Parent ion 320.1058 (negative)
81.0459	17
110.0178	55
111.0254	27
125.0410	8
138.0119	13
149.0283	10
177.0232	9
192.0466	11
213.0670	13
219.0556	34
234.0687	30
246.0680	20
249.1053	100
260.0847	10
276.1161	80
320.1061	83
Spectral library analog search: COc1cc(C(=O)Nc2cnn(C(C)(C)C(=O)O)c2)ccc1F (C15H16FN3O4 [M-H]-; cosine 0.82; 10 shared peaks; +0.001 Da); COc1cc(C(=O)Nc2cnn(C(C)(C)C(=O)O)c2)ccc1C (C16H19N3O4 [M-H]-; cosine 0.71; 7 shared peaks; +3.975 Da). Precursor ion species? [M-H]-. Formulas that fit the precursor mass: C9H22Cl2FN5O2 (-1.2 ppm), C15H16FN3O4 (+1.8 ppm), C18H15N3O3 (+5.4 ppm), C10H14F3N7O2 (-9.4 ppm); 51 CHNOPSFCl formulas within 10 ppm. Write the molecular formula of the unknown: C15H16FN3O4. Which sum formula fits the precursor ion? C15H15FN3O4-. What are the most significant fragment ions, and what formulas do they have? 276.1161 C14H15FN3O2-; 260.0847 C13H11FN3O2-; 246.0680 C12H9FN3O2-; 234.0687 C11H9FN3O2-; 149.0283 C8H4FNO-; 125.0410 C7H6FO-; 111.0254 C6H4FO-. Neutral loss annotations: CO2 (carbon dioxide) to 276.1161. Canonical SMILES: c1c(C(=O)Nc2cnn(C(C)(C)C(=O)O)c2)ccc(OC)c1F. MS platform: Bruker timsTOF Pro 2. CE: 20/40/60 eV combined. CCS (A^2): 170.0.
